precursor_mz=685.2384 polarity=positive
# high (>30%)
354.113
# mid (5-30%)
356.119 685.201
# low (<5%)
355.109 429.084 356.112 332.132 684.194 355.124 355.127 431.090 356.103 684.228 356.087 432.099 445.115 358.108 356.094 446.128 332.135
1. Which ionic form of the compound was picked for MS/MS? [2M+Na]+
2. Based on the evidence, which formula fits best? C18H21NO3S
3. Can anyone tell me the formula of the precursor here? C36H42N2NaO6S2+
4. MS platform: Bruker timsTOF Pro 2
5. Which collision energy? 20 eV
6. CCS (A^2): 241.8
